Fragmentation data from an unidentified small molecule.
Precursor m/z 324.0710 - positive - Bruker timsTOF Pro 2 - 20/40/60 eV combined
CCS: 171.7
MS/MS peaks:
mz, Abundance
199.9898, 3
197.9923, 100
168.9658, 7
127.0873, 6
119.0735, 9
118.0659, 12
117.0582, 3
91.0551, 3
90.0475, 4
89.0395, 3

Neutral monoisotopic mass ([M+H]+): 324.0710 - 1.0073 = 323.0637 Da
Elemental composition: C14H18BrN3O, +1.2 ppm, RDBE 7.
Consistent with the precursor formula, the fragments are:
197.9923 C8H9BrN+, loss of C6H10N2O
168.9658 C7H6Br+, loss of C7H13N3O
127.0873 C6H11N2O+, loss of C8H8BrN
119.0735 C8H9N+, loss of C6H10BrN2O
118.0659 C8H8N+, loss of C6H11BrN2O
Each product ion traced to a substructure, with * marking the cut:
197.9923 *CNc1ccc(Br)cc1C
168.9658 *c1ccc(Br)cc1C
127.0873 *c1nc(C(C)(C)C)no1
119.0735 *CNc1ccc(*)cc1C
Compound: Cc1cc(Br)ccc1NCc1nc(C(C)(C)C)no1; Formula: C14H18BrN3O
